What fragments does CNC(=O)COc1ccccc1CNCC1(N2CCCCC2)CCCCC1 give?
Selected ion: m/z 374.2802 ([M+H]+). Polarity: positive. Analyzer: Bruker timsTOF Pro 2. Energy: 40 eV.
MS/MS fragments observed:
strong (>30%): 178.0867 [C10H12NO2+] 180.1752 [C12H22N+]
medium (5-30%): 86.0960 [C5H12N+] 95.0857 [C7H11+] 98.0965 [C6H12N+] 107.0493 [C7H7O+] 121.0646 [C8H9O+] 289.1910 [C17H25N2O2+]
weak (<5%): 72.0435 [C3H6NO+] 84.0805 [C5H10N+] 147.0440 [C9H7O2+] 150.0914 [C9H12NO+]
CCS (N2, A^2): 189.4
